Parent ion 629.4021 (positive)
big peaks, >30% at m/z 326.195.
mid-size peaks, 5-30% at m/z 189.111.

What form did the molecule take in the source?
[2M+Na]+
Neutral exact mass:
303.2059
Which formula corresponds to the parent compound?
C16H25N5O
Exercise: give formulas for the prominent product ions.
326.195 C16H25N5NaO+; 189.111 C8H14N4Na+
Functional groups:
tertiary amine, urea, piperazine, imidazole
Output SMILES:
C1CCC=C1CCNC(=O)N1CCN(C)C(c2ncc[nH]2)C1
So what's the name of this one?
N-[2-(cyclopent-1-en-1-yl)ethyl]-3-(1H-imidazol-2-yl)-4-methylpiperazine-1-carboxamide
Which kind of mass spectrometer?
Bruker timsTOF Pro 2
Energy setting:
20/40/60 eV combined
Collision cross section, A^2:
253.8
